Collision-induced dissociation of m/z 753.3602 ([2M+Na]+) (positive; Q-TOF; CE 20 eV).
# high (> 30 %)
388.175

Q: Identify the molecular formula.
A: C20H23N5O2
Q: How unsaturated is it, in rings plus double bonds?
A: 12
